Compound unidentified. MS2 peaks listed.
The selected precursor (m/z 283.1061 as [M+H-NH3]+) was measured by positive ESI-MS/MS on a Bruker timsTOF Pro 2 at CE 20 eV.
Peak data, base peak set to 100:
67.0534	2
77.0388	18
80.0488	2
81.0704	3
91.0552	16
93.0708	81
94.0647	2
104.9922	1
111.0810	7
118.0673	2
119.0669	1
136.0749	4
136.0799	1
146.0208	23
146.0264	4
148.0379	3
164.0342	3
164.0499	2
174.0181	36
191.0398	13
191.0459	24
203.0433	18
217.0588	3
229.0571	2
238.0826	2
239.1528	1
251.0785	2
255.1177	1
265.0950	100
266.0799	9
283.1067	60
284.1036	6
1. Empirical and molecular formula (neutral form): C14H16F3N3O
2. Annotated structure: NC1CC(NC(=O)c2cc(C(F)(F)F)ccn2)C12CCC2
3. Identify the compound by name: N-{3-aminospiro[3.3]heptan-1-yl}-4-(trifluoromethyl)pyridine-2-carboxamide
